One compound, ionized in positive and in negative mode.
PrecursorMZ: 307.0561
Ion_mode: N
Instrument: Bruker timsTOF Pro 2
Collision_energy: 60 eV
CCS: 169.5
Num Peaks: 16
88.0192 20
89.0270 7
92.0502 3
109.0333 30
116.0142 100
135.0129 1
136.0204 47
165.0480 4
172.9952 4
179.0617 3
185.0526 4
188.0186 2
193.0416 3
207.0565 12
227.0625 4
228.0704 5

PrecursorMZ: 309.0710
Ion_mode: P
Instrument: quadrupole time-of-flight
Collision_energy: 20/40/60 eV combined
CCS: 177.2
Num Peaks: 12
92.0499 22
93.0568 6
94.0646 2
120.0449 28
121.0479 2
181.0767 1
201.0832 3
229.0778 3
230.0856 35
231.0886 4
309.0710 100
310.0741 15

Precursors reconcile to 308.0634 from 307.0561 as [M-H]-, 308.0637 from 309.0710 as [M+H]+.
Question: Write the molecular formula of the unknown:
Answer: C14H13FN2O3S
Question: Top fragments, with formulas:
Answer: from the [M+H]+ precursor, 230.0856 C13H11FN2O+, 229.0778 C13H10FN2O+, 120.0449 C7H6NO+, 92.0499 C6H6N+
Question: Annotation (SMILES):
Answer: Cc1ncccc1C(=O)Nc1ccc(S(C)(=O)=O)c(F)c1
Question: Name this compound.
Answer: N-(3-fluoro-4-methanesulfonylphenyl)-2-methylpyridine-3-carboxamide
